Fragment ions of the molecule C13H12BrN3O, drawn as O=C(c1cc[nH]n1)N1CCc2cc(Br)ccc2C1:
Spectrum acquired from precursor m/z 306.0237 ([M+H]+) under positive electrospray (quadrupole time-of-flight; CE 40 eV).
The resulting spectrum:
BEGIN PEAKS
peak_mz:95.025, int:100
peak_mz:116.063, int:10
peak_mz:133.089, int:6
peak_mz:182.981, int:6
peak_mz:212.008, int:31
END PEAKS
